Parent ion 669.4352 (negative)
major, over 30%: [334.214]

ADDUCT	[2M-H]-
FORMULA	C18H29N3O3
INSTRUMENT	Bruker timsTOF Pro 2
COLLISION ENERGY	20 eV
CCS	259.6
